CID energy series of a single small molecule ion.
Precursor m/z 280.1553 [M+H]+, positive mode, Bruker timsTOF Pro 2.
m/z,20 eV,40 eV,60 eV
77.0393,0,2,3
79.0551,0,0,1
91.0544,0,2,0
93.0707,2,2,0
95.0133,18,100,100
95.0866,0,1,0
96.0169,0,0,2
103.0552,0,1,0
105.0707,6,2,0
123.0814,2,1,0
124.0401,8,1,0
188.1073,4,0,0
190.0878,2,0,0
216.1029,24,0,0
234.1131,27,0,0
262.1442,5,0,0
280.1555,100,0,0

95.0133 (C5H3O2+) becomes the base peak at high energy, while 280.1555 (C15H22NO4+) holds that role at low energy.
FORMULA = C15H21NO4
SMILES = CCOC1CC(O)C12CCN(C(=O)c1ccco1)CC2
